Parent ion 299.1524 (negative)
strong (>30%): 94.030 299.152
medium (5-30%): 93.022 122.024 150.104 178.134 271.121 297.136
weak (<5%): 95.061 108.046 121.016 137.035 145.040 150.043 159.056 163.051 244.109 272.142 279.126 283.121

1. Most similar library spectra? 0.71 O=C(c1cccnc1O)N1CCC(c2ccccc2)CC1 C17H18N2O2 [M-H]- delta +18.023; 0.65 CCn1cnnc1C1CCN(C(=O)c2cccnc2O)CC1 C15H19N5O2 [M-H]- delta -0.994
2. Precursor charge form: [M-H]-
3. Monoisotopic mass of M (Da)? 300.1586
4. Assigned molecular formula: C16H20N4O2
5. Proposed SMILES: O=C(c1cccnc1O)N1CCC(c2cnn(CC)c2)CC1
6. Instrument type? Bruker timsTOF Pro 2
7. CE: 40 eV
8. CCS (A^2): 175.8
